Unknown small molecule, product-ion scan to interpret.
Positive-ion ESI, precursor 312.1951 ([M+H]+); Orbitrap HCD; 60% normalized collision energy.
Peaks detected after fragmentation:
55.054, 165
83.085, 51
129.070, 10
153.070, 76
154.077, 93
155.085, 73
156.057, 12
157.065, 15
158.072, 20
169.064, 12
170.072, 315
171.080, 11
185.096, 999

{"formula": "C20H25NO2", "smiles": "COc1ccc2cc(C(C)C(=O)NC3CCCCC3)ccc2c1", "name": "N-cyclohexyl-2-(6-methoxy-2-naphthyl)propanamide"}
